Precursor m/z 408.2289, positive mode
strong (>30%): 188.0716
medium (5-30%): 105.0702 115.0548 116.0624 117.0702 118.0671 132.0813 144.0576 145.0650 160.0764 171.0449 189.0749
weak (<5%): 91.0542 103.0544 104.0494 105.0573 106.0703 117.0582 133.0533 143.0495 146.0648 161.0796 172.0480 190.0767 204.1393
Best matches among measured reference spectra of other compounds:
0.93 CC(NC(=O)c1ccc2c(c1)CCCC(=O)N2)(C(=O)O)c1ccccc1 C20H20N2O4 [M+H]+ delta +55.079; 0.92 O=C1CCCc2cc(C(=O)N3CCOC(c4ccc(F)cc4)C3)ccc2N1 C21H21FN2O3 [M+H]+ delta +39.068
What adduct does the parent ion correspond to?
[M+H]+
Write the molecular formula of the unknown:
C24H29N3O3
For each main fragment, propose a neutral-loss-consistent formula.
188.0716 C11H10NO2+; 116.0624 C9H8+; 105.0702 C8H9+
Assigned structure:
O=C1CCCc2cc(C(=O)NCc3ccccc3CN3CCC(O)CC3)ccc2N1
MS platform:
Bruker timsTOF Pro 2
Which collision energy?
60 eV
CCS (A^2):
207.5
